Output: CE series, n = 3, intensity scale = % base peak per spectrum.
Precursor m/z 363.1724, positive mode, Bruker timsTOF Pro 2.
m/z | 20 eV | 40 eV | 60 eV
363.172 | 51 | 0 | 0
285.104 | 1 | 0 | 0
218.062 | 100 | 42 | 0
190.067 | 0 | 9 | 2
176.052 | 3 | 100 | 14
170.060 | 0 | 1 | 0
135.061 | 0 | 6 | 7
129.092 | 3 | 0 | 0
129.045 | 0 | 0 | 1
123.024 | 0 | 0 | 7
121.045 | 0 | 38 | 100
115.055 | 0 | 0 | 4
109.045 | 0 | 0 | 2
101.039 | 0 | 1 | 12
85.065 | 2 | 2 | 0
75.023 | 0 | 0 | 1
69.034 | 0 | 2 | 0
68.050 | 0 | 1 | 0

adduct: [M+H]+
fragments: 218.062 C12H9FNO2+, 176.052 C10H7FNO+
formula: C19H23FN2O4
smiles: C1(OC)C(NC(=O)CCc2ncc(-c3ccccc3F)o2)CC1OCC
